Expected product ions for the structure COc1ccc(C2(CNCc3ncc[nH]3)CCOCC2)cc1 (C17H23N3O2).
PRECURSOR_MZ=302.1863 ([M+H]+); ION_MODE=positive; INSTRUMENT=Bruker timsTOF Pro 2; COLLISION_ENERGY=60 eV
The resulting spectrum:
HIGH (> 30 %): 121.065 [C8H9O+], 81.045 [C4H5N2+], 144.057
MID (5–30 %): 91.055 [C7H7+], 115.055 [C9H7+], 77.039 [C6H5+], 127.055 [C10H7+], 131.050 [C9H7O+], 129.070 [C10H9+], 128.062 [C10H8+], 116.062 [C9H8+], 146.073 [C8H8N3+]
